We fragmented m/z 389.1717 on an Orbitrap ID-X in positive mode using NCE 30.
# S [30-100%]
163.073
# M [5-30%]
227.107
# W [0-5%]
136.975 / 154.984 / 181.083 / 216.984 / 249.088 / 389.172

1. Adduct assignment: [M+Na]+
2. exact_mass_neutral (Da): 366.1831
3. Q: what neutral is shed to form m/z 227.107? C8H11NaO2
4. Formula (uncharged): C23H26O4
5. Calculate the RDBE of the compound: 11
6. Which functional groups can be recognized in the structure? ketone, benzene ring
7. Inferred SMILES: CC1(C)CC(=O)C(C2C3=C(CC(C)(C)CC3=O)Oc3ccccc32)C(=O)C1
